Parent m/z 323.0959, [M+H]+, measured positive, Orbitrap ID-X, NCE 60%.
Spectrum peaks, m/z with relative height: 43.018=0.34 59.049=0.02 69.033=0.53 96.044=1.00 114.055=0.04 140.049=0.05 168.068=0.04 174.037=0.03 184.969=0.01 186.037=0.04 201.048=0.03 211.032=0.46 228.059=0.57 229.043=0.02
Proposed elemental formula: C17H14N4OS
Give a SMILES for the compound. Cc1ocnc1CNc1ncnc2sc(-c3ccccc3)cc12
